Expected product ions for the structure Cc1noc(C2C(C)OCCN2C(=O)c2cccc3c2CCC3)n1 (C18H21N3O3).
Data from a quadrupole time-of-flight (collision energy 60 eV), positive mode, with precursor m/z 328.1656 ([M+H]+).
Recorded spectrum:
115.0545 (100, C9H7+), 117.0702 (87, C9H9+), 91.0545 (46, C7H7+), 145.0651 (17, C10H9O+)
CCS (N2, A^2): 175.7
